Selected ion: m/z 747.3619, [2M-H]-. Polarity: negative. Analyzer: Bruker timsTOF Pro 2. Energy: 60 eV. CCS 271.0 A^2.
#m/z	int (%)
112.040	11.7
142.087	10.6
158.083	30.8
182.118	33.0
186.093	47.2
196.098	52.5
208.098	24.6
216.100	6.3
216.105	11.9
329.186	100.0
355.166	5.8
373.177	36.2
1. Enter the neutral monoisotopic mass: 374.1842
2. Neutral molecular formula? C20H26N2O5
3. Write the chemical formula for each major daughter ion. 373.177 C20H25N2O5-, 329.186 C19H25N2O3-, 216.105 C13H14NO2-, 208.098 C11H14NO3-, 196.098 C10H14NO3-, 186.093 C12H12NO-, 182.118 C10H16NO2-, 158.083 C7H12NO3-
4. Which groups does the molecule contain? carboxylic acid; amide; lactam; benzene ring
5. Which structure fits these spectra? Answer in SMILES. Cc1cccc(N2CC(C(=O)N(CC(=O)O)C3CCOCC3)CC2=O)c1C
